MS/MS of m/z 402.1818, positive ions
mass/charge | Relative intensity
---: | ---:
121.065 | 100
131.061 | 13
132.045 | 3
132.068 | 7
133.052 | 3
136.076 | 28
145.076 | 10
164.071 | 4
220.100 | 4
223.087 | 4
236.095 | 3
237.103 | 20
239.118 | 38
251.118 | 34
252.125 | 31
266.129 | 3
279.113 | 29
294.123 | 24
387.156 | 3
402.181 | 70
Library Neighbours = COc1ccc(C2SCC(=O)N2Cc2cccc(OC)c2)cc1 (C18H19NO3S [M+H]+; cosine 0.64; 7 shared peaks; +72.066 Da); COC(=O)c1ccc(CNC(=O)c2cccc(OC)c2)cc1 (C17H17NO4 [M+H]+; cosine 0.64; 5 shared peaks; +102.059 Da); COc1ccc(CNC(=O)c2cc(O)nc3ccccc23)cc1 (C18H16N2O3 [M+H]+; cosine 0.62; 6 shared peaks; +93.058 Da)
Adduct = [M+H]+
Formula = C24H23N3O3
Fragments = 251.118 C16H15N2O+, 239.118 C15H15N2O+, 121.065 C8H9O+
Smiles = COc1ccc(Cc2nc3ccccc3n2CC(=O)Nc2ccccc2OC)cc1
Instrument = Bruker timsTOF Pro 2
Collision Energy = 40 eV
Ccs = 205.0
